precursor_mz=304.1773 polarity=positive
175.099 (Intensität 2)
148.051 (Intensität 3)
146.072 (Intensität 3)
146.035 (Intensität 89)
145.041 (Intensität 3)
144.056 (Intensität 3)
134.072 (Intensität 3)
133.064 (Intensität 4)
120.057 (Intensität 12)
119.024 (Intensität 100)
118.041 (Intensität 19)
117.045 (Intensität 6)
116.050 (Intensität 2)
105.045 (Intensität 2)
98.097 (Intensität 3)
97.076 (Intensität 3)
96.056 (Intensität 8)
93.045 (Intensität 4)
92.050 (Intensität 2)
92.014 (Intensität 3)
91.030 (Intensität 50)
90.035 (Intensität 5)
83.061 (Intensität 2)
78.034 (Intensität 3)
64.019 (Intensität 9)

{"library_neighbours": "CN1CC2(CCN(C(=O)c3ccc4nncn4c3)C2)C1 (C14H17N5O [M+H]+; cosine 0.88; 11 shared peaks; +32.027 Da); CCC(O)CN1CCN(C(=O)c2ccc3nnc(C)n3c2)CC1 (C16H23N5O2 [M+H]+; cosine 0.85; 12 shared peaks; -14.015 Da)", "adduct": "[M+H]+", "formula": "C15H21N5O2", "smiles": "CCC(O)CN1CCN(C(=O)c2ccc3nncn3c2)CC1", "instrument": "Bruker timsTOF Pro 2", "collision_energy": "60 eV", "ccs": "182.4"}
